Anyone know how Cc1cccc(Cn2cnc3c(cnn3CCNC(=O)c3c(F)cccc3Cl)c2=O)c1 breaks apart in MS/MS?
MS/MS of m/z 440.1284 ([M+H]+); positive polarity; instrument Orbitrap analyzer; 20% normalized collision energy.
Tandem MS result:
strong (>30%): 200.027 [C9H8ClFNO+] 440.128 [C22H20ClFN5O2+]
medium (5-30%): 105.070 [C8H9+] 241.108 [C13H13N4O+] 267.124 [C15H15N4O+]
weak (<5%): 156.985 [C7H3ClFO+] 422.117 [C22H18ClFN5O+]
